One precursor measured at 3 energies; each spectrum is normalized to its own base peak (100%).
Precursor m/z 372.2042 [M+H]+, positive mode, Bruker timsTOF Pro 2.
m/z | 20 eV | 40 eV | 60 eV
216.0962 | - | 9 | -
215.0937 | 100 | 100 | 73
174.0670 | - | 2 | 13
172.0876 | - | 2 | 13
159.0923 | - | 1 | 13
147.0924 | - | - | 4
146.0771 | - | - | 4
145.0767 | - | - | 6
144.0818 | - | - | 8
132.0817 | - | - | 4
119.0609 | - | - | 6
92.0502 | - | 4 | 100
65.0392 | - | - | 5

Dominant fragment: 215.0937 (C11H11N4O+) at low energy, 92.0502 (C6H6N+) at high energy.
fragments: 215.0937 C11H11N4O+, 172.0876 C10H10N3+, 92.0502 C6H6N+
formula: C19H25N5O3
smiles: N(C(=O)N1CCOC2(CCCOC2)C1)c1cc(C)nn1-c1cc(C)ccn1
